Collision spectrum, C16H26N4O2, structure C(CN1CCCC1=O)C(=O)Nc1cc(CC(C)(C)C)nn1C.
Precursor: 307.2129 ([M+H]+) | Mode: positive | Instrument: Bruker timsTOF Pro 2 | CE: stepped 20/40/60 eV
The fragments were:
307.214 100
98.061 48
222.161 36
168.150 35
140.071 32
111.080 7
70.066 5
112.086 3
Collision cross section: 179.9
